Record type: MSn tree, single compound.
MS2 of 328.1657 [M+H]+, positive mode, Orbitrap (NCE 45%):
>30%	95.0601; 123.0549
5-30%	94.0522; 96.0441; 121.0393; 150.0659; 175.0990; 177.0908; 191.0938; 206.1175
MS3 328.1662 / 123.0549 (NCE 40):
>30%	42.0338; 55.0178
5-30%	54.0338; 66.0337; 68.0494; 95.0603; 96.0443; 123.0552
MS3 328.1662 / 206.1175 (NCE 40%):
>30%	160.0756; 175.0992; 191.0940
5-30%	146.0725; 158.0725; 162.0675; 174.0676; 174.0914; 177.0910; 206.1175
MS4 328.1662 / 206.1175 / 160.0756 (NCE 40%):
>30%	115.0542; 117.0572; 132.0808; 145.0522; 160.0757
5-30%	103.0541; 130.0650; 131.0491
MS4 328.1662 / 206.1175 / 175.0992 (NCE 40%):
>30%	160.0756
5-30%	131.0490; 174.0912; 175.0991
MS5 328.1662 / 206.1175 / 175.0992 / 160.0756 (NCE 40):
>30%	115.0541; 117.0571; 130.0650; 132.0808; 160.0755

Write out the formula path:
C18H22N3O3+, minus C12H15NO2 gives C6H7N2O+
C18H22N3O3+, minus C6H6N2O gives C12H16NO2+, minus C2H6O gives C10H10NO+
C18H22N3O3+, minus C6H6N2O gives C12H16NO2+, minus CH3O gives C11H13NO+, minus CH3 gives C10H10NO+
Formula	C18H21N3O3
Smiles	COc1cc2c(cc1OC)CCN(C(=O)c1ccnnc1C)CC2
